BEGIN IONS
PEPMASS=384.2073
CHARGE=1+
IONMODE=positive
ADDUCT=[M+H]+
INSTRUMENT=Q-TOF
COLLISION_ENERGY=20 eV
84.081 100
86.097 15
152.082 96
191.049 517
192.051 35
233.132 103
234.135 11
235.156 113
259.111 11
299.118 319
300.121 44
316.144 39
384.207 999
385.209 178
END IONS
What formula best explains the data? C17H29N5O3S
Contained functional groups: sulfonamide; urea; piperidine; pyrazole
SMILES: CCCn1cc(NC(=O)N2CCCC(S(=O)(=O)NC3CCCC3)C2)cn1
